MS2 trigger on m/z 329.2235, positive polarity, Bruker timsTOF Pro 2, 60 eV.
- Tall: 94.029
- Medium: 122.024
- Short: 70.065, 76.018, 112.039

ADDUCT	[M+H-H2O]+
NEUTRAL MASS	346.2256
FORMULA	C20H30N2O3
PRECURSOR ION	C20H29N2O2+
FRAGMENTS	122.024 C6H4NO2+, 94.029 C5H4NO+
SMILES	CC(C)Oc1ccc(C(=O)N2CCCC2C2CCCCC2(C)O)nc1
